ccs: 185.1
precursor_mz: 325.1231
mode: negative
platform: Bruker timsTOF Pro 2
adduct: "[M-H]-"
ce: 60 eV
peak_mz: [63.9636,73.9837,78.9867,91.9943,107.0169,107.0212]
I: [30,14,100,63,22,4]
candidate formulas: C15H22N2O4S (+1.1 ppm), C10H20ClF5N4 (+2.2 ppm), C15H22F4OS (-7.3 ppm); 53 CHNOPSFCl formulas within 10 ppm
formula: C15H22N2O4S
smiles: C(NC(=O)C(C)S(C)(=O)=O)c1ccnc(OC2CCCC2)c1
